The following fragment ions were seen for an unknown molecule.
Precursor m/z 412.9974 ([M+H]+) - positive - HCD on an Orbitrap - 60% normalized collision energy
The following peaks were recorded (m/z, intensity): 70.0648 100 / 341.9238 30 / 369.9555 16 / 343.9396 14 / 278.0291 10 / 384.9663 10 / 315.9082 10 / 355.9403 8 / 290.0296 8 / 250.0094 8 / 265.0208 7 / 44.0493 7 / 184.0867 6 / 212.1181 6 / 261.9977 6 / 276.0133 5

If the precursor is [M+H]+, then M = 412.9974 - 1.0073 = 411.9901 Da.
The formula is C15H18Br2N4 (+0.7 ppm, RDBE 8).
Fragments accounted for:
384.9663 C13H15Br2N4+, loss of ethylene (C2H4)
369.9555 C13H14Br2N3+, loss of C2H5N
355.9403 C12H12Br2N3+, loss of C3H7N
343.9396 C11H12Br2N3+, loss of C4H7N
341.9238 C11H10Br2N3+, loss of C4H9N
315.9082 C9H8Br2N3+, loss of C6H11N
290.0296 C13H13BrN3+, loss of C2H6BrN
278.0291 C12H13BrN3+, loss of C3H6BrN
70.0648 C4H8N+, loss of C11H11Br2N3
Interpreted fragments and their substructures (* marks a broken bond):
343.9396 *N(*)c1nc2c(C)c(Br)c(Br)c3c2n1CCC3
341.9238 *N(*)c1nc2c(C)c(Br)c(Br)c3c2n1CCC3
70.0648 *CCNCC*
The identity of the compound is Cc1c(Br)c(Br)c2c3c1nc(N1CCNCC1)n3CCC2, formula C15H18Br2N4.
